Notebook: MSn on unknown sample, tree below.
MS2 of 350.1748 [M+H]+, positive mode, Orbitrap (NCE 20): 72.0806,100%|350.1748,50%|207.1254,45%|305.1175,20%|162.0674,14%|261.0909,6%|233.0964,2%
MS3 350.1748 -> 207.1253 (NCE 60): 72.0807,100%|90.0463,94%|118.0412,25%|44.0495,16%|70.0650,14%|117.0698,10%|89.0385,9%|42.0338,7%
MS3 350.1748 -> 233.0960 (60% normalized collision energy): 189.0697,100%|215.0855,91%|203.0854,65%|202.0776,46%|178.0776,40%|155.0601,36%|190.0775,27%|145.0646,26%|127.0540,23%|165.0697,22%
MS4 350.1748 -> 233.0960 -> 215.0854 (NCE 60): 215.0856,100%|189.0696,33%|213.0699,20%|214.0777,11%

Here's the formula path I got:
C22H24NO3+ -(C10H7O)-> C12H17NO2+
C22H24NO3+ -(C5H11NO2)-> C17H13O+ -(H2O)-> C17H11+
Which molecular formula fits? C22H23NO3
SMILES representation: CN(C)CCOC(=O)c1ccc(COc2cccc3ccccc23)cc1
